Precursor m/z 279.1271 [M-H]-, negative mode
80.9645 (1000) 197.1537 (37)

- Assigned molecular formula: C12H24O5S
- Formula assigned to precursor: C12H23O5S-
- Fragment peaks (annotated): 80.9645 HO3S-
- Rings/DBs: 1
- Chemical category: Organic oxygen compounds > Organooxygen compounds
- Identify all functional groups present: ketone; alcohol; sulfonic acid; long alkyl chain
- Report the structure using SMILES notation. CCCCCCCCCC(=O)CC(O)S(=O)(=O)O
- Common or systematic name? Houttuyfonate
- Which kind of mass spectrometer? Orbitrap ID-X
- Energy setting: NCE 20
